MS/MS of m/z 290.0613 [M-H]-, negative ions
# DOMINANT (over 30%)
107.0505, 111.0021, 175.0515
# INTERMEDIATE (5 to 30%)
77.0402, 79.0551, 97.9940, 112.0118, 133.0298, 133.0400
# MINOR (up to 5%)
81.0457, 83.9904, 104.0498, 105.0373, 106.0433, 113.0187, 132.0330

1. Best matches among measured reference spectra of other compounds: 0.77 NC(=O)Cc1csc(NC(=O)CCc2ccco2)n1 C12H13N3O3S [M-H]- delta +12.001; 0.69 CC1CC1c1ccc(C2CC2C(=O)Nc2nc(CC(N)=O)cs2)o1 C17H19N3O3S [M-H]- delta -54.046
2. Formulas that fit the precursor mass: C21H9NO (+0.6 ppm), C13H13N3O3S (+2.8 ppm), C12H15ClFNO4 (+4.2 ppm); 48 CHNOPSFCl formulas within 10 ppm
3. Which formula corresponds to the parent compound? C13H13N3O3S
4. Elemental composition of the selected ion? C13H12N3O3S-
5. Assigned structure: NC(=O)Cc1csc(NC(=O)C2CC2c2ccco2)n1
6. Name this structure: N-[4-(carbamoylmethyl)-1,3-thiazol-2-yl]-2-(furan-2-yl)cyclopropane-1-carboxamide
7. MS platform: Bruker timsTOF Pro 2
8. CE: 60 eV
9. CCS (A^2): 172.1
